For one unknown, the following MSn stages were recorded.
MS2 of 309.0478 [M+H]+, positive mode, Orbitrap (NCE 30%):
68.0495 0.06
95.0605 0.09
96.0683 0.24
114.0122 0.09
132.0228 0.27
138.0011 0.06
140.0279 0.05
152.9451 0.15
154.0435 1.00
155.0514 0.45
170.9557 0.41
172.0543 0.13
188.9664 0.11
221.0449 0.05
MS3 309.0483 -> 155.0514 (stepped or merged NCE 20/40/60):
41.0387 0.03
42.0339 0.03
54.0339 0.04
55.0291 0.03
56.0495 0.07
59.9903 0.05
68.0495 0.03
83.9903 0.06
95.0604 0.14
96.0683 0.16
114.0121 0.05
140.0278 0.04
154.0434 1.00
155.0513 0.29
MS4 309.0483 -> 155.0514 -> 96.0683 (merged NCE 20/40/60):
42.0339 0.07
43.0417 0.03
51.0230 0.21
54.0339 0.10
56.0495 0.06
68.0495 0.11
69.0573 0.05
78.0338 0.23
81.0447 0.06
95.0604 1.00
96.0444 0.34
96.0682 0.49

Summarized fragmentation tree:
C12H13N4O2S2+ -(C6H4NO2S)-> C6H9N3S+ -(CHNS)-> C5H8N2+
Formula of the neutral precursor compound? C12H12N4O2S2
Putative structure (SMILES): C=CCn1c(CSc2ccccc2[N+](=O)[O-])n[nH]c1=S
